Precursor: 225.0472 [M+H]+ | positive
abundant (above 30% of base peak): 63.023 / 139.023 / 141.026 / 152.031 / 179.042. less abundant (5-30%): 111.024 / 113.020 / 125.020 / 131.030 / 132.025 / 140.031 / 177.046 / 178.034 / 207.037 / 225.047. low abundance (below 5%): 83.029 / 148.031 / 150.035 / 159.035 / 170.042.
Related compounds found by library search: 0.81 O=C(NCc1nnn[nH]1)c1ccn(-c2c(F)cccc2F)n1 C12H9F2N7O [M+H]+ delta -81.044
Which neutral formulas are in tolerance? C10H6F2N2O2 (+0.8 ppm), C13H8N2S (-4.0 ppm), C5H7ClF2N6 (+4.7 ppm); 8 CHNOPSFCl formulas within 5 ppm
Assigned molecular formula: C10H6F2N2O2
Characteristic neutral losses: H2O (water) to 207.037, CH2O2 (formic acid (or H2O + CO)) to 179.042
Please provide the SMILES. O=C(O)c1ccn(-c2c(F)cccc2F)n1
Which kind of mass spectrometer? Orbitrap ID-X
Which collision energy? NCE 60%
